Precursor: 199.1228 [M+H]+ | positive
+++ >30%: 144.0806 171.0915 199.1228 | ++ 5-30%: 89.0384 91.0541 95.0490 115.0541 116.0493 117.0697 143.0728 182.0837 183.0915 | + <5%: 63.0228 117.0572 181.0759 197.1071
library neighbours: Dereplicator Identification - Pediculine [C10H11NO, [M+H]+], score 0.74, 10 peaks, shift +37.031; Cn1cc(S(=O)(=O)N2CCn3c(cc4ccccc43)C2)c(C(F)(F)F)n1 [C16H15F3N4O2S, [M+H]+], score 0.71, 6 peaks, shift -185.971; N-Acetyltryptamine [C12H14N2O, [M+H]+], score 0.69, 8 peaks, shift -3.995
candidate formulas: C13H14N2 (-0.9 ppm)
formula: C13H14N2
fragments: 183.0915 C12H11N2+; 171.0915 C11H11N2+; 143.0728 C10H9N+
class: Organoheterocyclic compounds > Quinolines and derivatives > Benzoquinolines
smiles: Nc1c2c(nc3ccccc13)CCCC2
name: Tacrine
instrument: Orbitrap ID-X, MSn scans merged into one pseudo-MS2
collision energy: NCE 20/40/60/75 merged
